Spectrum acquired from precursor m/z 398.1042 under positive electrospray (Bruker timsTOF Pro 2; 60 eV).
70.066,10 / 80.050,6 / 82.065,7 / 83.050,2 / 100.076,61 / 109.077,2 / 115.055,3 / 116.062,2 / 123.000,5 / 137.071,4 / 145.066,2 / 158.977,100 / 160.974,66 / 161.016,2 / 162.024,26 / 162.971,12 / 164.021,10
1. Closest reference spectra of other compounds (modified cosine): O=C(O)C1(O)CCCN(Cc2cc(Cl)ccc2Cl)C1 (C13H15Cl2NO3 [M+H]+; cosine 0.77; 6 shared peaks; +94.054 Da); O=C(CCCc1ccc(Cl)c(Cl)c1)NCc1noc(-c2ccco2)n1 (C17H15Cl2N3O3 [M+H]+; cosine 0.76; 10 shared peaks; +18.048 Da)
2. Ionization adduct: [M+H]+
3. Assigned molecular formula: C18H21Cl2N3O3
4. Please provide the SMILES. Cc1noc(C2(NC(=O)CCCc3ccc(Cl)c(Cl)c3)CCOCC2)n1
5. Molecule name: 4-(3,4-dichlorophenyl)-N-[4-(3-methyl-1,2,4-oxadiazol-5-yl)oxan-4-yl]butanamide
